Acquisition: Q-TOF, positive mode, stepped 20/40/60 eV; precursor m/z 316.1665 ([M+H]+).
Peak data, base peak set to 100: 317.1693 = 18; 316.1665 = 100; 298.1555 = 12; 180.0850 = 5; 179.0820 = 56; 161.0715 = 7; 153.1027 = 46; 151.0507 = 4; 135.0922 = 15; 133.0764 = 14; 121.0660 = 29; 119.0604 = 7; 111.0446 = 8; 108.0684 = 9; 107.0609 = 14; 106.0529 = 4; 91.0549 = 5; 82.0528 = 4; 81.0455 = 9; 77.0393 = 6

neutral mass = 315.1583
precursor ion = C17H22N3O3+
neutral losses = H2O (water) to 298.1555
formula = C17H21N3O3
groups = amide, alcohol, benzene ring, imidazole
smiles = O=C(NCc1cccc(CO)c1)C1CCCOC1c1ncc[nH]1
